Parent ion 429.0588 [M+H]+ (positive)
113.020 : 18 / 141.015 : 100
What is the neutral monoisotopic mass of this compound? 428.0506. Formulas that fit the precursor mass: C19H16Cl2F2N2O3 (+2.1 ppm), C16H13F5O8 (-3.6 ppm), C14H16Cl2F6N2O2 (+5.2 ppm), C23H10ClFN4O2 (+9.1 ppm); 330 CHNOPSFCl formulas within 10 ppm. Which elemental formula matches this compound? C19H16Cl2F2N2O3. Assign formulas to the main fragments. 141.015 C7H3F2O+; 113.020 C6H3F2+. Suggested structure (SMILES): O=C(Nc1cc(Cl)c(O)c(Cl)c1)C1CCN(C(=O)c2ccc(F)cc2F)CC1. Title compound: N-(3,5-dichloro-4-hydroxyphenyl)-1-(2,4-difluorobenzoyl)piperidine-4-carboxamide. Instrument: Bruker timsTOF Pro 2. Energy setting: 60 eV. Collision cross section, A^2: 198.2.
